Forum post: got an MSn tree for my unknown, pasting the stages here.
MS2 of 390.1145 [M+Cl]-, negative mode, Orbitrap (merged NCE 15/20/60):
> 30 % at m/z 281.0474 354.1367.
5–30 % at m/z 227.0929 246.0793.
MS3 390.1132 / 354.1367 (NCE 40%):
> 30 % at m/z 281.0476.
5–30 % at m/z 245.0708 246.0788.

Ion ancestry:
C20H22Cl2N3O-, minus ClH gives C20H21ClN3O-
formula	C20H22ClN3O
name	amodiaquine
smiles	CCN(CC)Cc1cc(Nc2ccnc3cc(Cl)ccc23)ccc1O
